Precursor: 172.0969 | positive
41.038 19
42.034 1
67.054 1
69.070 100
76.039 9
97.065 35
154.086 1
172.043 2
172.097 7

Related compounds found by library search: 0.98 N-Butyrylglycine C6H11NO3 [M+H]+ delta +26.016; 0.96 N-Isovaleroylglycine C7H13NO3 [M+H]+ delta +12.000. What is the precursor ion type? [M+H]+. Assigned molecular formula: C8H13NO3. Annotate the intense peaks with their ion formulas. 97.065 C6H9O+; 76.039 C2H6NO2+; 69.070 C5H9+; 41.038 C3H5+. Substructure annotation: carboxylic acid; amide. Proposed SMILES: O=C(O)CNC(=O)C1CCCC1. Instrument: Orbitrap ID-X. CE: stepped or merged NCE 15/20/60.
